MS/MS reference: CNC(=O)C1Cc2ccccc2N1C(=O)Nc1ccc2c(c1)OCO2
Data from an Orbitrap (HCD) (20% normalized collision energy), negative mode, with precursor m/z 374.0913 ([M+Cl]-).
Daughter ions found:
175.087 100
201.066 6
338.114 18 C18H16N3O4-
